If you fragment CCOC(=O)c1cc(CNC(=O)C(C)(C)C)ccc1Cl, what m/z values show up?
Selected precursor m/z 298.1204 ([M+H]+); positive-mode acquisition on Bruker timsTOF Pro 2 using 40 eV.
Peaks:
strong (>30%): 133.029 [C8H5O2+] 153.011 [C8H6ClO+] 169.005 [C8H6ClO2+]
medium (5-30%): 77.039 [C6H5+] 105.034 [C7H5O+] 113.017 [C6H6Cl+] 118.041 125.016 [C7H6Cl+] 132.045 [C8H6NO+] 168.021 [C8H7ClNO+] 197.037 [C10H10ClO2+] 252.079 [C13H15ClNO2+]
weak (<5%): 89.040 [C7H5+] 122.999 [C7H4Cl+] 140.025 [C7H7ClN+]
CCS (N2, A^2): 244.6
